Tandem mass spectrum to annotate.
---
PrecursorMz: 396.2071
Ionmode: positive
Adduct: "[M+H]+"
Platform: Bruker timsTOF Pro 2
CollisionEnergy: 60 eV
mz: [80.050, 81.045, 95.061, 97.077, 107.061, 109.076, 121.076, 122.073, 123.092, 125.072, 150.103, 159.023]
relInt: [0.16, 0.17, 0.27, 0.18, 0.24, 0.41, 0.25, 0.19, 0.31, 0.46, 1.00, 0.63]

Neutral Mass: 395.1991
Precursor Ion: C18H30N5O3S+
Fragments: 150.103 C8H12N3+; 125.072 C6H9N2O+; 109.076 C6H9N2+
Formula: C18H29N5O3S
Rdbe: 7
Groups: sulfonamide, morpholine, pyrazole
Smiles: N1(S(=O)(=O)c2c(C)nn(CC(C)C)c2C)CCOC(c2cnn(CC)c2)C1
